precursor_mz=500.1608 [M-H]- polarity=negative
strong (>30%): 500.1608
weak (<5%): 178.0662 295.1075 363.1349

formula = C28H24FN3O5
class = Organic oxygen compounds > Organooxygen compounds > Ethers
smiles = COc1cc2nccc(Oc3ccc(NC(=O)C4(C(=O)Nc5ccc(F)cc5)CC4)cc3)c2cc1OC
name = Cabozantinib
instrument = Orbitrap ID-X
collision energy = NCE 20%
